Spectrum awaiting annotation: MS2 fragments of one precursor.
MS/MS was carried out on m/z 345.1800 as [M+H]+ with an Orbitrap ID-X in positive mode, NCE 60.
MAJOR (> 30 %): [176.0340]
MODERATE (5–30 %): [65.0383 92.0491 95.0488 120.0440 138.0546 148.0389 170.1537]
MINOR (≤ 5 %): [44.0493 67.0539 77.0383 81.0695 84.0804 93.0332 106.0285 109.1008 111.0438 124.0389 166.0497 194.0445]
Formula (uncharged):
C19H24N2O4
Connectivity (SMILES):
C1CC(C2CCCN(C(=O)c3cccc4c3NC(=O)CO4)C2)CCO1
